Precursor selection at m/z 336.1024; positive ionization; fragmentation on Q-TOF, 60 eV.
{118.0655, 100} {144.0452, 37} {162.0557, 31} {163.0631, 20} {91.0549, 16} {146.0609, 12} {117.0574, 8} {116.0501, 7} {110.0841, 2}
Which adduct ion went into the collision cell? [M+H]+
Elemental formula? C15H17N3O4S
Resolved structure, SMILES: CC(C)c1nc(S(=O)(=O)N2CCc3cc(C(=O)O)ccc32)c[nH]1
